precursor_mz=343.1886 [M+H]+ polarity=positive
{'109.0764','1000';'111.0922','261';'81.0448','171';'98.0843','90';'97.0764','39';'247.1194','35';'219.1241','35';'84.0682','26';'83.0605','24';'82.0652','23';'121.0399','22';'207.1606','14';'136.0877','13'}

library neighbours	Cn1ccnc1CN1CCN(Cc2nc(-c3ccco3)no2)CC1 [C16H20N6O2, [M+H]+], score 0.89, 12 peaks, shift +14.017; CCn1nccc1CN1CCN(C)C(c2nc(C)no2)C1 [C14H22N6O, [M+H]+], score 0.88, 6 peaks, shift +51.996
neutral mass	342.1804
candidate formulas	C15H27N4O3P (-2.2 ppm), C17H22N6O2 (+2.6 ppm), C14H28F2N2O3S (+7.2 ppm), C22H22N4 (-9.1 ppm); 46 CHNOPSFCl formulas within 10 ppm
formula	C17H22N6O2
precursor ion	C17H23N6O2+
fragments	247.1194 C12H15N4O2+, 219.1241 C11H15N4O+, 111.0922 C6H11N2+, 109.0764 C6H9N2+, 98.0843 C5H10N2+, 97.0764 C5H9N2+, 81.0448 C4H5N2+
smiles	CCn1ccnc1CN1CCN(Cc2nc(-c3ccco3)no2)CC1
instrument	Bruker timsTOF Pro 2
collision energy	40 eV
ccs	180.9
